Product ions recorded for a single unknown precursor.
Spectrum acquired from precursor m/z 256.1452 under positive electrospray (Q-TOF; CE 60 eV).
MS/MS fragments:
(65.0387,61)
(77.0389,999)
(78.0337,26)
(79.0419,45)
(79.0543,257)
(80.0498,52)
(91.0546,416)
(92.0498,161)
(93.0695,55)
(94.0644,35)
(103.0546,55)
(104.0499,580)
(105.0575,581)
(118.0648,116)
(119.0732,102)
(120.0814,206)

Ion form [M+H]+; neutral M computed as 256.1452 - 1.0073 = 255.1379.
Formula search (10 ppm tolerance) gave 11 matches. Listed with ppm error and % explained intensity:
C12H18FN3O2 -1.5 ppm, 99%
C15H17N3O +3.0 ppm, 99%
C13H22NO2P -3.5 ppm, 99%
C8H14FN9 +9.0 ppm, 99%
Fragment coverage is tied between C15H17N3O and C8H14FN9; the assignment is C15H17N3O (+3.0 ppm, RDBE 9).
Peak-by-peak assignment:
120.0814 C8H10N+, loss of C7H8N2O
119.0732 C8H9N+, loss of C7H9N2O
118.0648 C8H8N+, loss of C7H10N2O
105.0575 C7H7N+, loss of C8H11N2O
104.0499 C7H6N+, loss of C8H12N2O
92.0498 C6H6N+, loss of C9H12N2O
91.0546 C7H7+, loss of C8H11N3O
79.0543 C6H7+, loss of C9H11N3O
77.0389 C6H5+, loss of C9H13N3O; phenyl
Suggested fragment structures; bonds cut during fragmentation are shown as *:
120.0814 *c1cccc(N(C)C)c1
119.0732 *c1cccc(N(C)C)c1
118.0648 *c1cccc(N(C)C)c1
92.0498 *c1ncccc1C
Output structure Cc1cccnc1NC(=O)c1cccc(N(C)C)c1, formula C15H17N3O.
